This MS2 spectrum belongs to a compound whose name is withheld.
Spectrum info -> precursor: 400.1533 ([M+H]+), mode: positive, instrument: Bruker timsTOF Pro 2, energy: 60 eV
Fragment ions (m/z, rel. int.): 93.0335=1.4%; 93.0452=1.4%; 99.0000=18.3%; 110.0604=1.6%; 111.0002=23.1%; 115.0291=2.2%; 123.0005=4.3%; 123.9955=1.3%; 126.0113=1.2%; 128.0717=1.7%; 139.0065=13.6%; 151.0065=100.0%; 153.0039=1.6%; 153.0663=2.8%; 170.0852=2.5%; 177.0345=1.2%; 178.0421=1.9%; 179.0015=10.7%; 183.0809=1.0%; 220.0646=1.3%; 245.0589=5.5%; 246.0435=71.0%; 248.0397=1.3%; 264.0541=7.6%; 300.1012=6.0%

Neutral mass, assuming [M+H]+: 400.1533 - 1.0073 = 399.1460 Da.
Got 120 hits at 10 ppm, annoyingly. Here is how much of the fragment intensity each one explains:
C19H22N5O3P 0.0 ppm, 100%
C20H22ClN5O2 -0.4 ppm, 100%
C17H25N3O6S -1.0 ppm, 100%
C18H18FN7O3 +1.3 ppm, 100%
Candidates C20H22ClN5O2 and C19H22N5O3P share identical fragment coverage; final call C20H22ClN5O2 (-0.4 ppm, RDBE 12).
Observed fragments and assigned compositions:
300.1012 C15H15ClN5+, loss of C5H8O2
246.0435 C12H9ClN3O+, loss of C8H14N2O
245.0589 C12H10ClN4+, loss of C8H13NO2
111.0002 C6H4Cl+, loss of C14H19N5O2
Which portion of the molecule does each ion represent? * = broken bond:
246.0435 *C(=O)c1nc(C2CC2)n(-c2ccccc2Cl)n1
111.0002 *c1ccccc1Cl
The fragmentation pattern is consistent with O=C(NC1CN(C(=O)c2nc(C3CC3)n(-c3ccccc3Cl)n2)C1)C1CCC1, formula C20H22ClN5O2.
